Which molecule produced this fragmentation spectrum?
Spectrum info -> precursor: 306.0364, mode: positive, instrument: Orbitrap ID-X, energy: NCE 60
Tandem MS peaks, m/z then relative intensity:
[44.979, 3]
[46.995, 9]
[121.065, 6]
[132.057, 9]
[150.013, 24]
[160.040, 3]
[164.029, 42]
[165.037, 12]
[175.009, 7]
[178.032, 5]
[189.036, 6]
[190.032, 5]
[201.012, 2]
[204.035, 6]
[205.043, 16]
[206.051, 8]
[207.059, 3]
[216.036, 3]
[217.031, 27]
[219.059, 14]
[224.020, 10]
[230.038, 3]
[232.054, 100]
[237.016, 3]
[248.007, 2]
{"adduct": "[M+H]+", "formula": "C13H11N3O2S2", "groups": "lactam, methoxy, benzene ring, thiazole", "smiles": "COc1ccc(-c2csc(N3C(=O)CNC3=S)n2)cc1"}
